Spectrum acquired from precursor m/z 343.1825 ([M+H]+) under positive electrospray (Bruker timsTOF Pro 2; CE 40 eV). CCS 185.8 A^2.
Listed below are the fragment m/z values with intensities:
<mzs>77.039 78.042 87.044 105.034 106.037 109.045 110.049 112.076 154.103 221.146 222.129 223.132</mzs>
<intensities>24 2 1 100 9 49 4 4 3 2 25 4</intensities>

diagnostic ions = 109.045 = fluorobenzyl; 105.034 = benzoyl; 77.039 = phenyl
formula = C20H23FN2O2
smiles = CCN(Cc1cccc(F)c1)C(=O)CCCNC(=O)c1ccccc1
name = N-ethyl-N-[(3-fluorophenyl)methyl]-4-(phenylformamido)butanamide
